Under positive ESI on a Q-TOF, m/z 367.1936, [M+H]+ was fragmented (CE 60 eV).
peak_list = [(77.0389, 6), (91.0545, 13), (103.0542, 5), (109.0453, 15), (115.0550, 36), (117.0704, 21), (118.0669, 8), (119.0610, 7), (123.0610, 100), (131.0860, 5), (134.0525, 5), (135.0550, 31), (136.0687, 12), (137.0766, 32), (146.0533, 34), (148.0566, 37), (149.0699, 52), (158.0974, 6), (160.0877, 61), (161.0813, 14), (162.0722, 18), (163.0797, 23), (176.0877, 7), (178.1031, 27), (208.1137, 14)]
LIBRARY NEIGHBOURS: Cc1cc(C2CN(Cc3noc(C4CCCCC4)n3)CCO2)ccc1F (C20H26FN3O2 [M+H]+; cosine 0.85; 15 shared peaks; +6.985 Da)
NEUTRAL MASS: 366.1856
FORMULA: C21H23FN4O
PRECURSOR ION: C21H24FN4O+
FRAGMENTS: 178.1031 C11H13FN+, 148.0566 C9H7FN+, 146.0533 C10H7F+, 137.0766 C9H10F+, 123.0610 C8H8F+
RDBE: 12
SMILES: c1ccc(-c2nnc(CN3CCOC(c4ccc(F)c(C)c4)C3)n2C)cc1
